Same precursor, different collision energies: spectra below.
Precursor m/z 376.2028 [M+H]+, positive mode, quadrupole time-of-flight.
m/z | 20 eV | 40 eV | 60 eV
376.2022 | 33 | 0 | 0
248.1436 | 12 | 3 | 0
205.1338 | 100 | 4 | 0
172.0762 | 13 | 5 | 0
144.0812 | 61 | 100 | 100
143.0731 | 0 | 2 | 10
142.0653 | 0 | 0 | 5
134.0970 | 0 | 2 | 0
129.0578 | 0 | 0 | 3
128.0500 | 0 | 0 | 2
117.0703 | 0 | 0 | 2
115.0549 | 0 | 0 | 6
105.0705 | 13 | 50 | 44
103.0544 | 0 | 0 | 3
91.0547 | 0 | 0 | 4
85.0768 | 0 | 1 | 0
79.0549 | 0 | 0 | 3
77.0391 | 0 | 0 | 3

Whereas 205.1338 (C12H17N2O+) is the most intense fragment under gentle conditions, 144.0812 (C10H10N+) prevails under harsh ones.
{"fragments": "205.1338 C12H17N2O+; 172.0762 C11H10NO+; 144.0812 C10H10N+; 143.0731 C10H9N+; 105.0705 C8H9+", "formula": "C23H25N3O2", "smiles": "Cc1ccc(CN2CCC(NC(=O)Cc3c[nH]c4c(C)cccc34)C2=O)cc1"}
